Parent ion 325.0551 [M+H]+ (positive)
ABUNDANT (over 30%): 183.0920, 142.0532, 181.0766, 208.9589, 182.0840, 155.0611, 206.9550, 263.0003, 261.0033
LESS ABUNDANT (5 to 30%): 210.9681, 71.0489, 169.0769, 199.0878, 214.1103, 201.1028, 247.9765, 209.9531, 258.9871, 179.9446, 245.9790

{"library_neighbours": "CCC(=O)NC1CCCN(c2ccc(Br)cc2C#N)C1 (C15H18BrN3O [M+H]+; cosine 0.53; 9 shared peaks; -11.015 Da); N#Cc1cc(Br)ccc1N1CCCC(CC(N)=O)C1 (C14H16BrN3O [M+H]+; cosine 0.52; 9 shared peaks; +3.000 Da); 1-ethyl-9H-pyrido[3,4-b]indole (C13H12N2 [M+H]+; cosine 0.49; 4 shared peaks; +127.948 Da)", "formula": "C14H17BrN2O2", "fragments": "261.0033 C12H10BrN2+; 208.9589 C9H6BrO+; 206.9550 C8H4BrN2+; 183.0920 C12H11N2+; 182.0840 C12H10N2+; 181.0766 C12H9N2+; 155.0611 C10H7N2+; 142.0532 C9H6N2+", "smiles": "COCC1CC(OC)CN1c1ccc(C#N)cc1Br", "instrument": "Bruker timsTOF Pro 2", "collision_energy": "40 eV", "ccs": "162.2"}
